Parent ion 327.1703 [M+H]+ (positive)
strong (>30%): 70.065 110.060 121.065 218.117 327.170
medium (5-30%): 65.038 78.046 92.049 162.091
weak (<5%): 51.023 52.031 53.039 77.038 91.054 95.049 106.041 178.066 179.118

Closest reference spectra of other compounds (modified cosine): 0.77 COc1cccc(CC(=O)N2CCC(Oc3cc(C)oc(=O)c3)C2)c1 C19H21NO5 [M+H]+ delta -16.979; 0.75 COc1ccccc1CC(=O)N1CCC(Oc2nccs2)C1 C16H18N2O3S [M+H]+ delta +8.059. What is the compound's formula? C19H22N2O3. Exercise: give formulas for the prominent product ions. 218.117 C13H16NO2+; 121.065 C8H9O+; 70.065 C4H8N+. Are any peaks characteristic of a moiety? 121.065 = methoxybenzyl; 91.054 = benzyl/tropylium; 77.038 = phenyl; 70.065 = pyrrolinium (proline/pyrrolidine immonium). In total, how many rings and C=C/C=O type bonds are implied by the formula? 10. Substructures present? amide, methoxy, benzene ring, pyridine, pyrrolidine. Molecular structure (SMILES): COc1ccc(CC(=O)N2CCC(Oc3ccc(C)cn3)C2)cc1. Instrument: Orbitrap ID-X, MSn scans merged into one pseudo-MS2. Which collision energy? NCE 20/30/40/60 merged.
